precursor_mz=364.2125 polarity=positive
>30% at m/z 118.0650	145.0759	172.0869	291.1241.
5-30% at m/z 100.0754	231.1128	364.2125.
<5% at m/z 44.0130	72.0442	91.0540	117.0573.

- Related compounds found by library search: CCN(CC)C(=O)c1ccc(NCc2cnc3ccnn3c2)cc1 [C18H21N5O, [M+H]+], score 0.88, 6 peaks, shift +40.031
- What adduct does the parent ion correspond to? [M+H]+
- Neutral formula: C21H25N5O
- What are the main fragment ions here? 291.1241 C17H15N4O+; 172.0869 C10H10N3+; 145.0759 C9H9N2+; 118.0650 C8H8N+; 100.0754 C5H10NO+; 91.0540 C7H7+; 72.0442 C3H6NO+
- Which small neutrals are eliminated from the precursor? C4H11N (diethylamine) to 291.1241
- Diagnostic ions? 91.0540 = benzyl/tropylium
- Which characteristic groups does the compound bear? amide; aniline nitrogen; benzene ring
- What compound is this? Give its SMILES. C(C)N(CC)C(=O)c1ccc(NCc2ccc(-n3cncn3)c(C)c2)cc1
- Instrument: Orbitrap ID-X
- Energy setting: merged NCE 20/30/60
